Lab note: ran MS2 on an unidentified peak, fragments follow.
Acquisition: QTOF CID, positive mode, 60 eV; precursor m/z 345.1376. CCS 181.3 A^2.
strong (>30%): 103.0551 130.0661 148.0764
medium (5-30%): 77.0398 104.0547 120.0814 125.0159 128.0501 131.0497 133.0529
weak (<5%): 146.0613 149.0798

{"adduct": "[M+H]+", "formula": "C19H21ClN2O2", "smiles": "c1cccc(Cl)c1C(C)(C)C(=O)NC1CCCc2[nH]c(=O)ccc21"}
